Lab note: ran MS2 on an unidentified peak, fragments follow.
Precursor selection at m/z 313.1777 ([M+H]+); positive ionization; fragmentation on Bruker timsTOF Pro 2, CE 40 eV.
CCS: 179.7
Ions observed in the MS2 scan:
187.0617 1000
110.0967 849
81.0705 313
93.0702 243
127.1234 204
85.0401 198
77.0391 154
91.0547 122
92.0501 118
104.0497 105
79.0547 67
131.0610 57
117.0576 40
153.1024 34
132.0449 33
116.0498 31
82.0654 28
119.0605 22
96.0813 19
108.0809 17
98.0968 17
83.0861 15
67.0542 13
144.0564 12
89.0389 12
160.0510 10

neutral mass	312.1699
precursor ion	C16H21N6O+
fragments	187.0617 C9H7N4O+, 110.0967 C7H12N+, 81.0705 C6H9+
diagnostic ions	77.0391 = phenyl
formula	C16H20N6O
rdbe	10
groups	primary amine; urea; benzene ring; pyrrolidine
smiles	NC1CN(C(=O)Nc2cnn(-c3ccccc3)n2)CC12CCC2
